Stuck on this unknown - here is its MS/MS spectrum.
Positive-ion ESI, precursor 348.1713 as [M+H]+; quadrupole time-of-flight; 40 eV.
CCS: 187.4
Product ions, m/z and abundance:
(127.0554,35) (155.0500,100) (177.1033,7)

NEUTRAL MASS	347.1634
FORMULA	C21H21N3O2
GROUPS	amide; aniline nitrogen; benzene ring; pyridine; morpholine
SMILES	O=C(NCc1cccc(N2CCOCC2)n1)c1ccc2ccccc2c1
